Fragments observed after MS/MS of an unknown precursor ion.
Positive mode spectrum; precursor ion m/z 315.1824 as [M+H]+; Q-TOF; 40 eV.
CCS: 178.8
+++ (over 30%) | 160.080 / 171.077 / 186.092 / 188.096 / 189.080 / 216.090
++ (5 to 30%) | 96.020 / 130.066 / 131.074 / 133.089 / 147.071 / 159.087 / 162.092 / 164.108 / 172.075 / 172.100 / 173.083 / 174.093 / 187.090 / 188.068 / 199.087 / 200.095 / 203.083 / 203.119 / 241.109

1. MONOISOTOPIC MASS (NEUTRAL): 314.1743
2. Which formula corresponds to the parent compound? C17H22N4O2
3. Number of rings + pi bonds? 9
4. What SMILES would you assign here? COc1ccc2c(c1NC(=O)c1cn(C(C)(C)C)nn1)CCC2
